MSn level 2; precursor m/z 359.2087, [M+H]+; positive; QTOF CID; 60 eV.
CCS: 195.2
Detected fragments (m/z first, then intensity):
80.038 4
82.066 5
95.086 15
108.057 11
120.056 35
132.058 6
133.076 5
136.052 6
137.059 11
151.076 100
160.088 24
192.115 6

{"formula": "C19H26N4O3", "smiles": "CCc1cc(C(=O)NCC2CC(OC)CN2c2ccncn2)oc1CC", "name": "4,5-diethyl-N-{[(2R,4R)-4-methoxy-1-(pyrimidin-4-yl)pyrrolidin-2-yl]methyl}furan-2-carboxamide"}
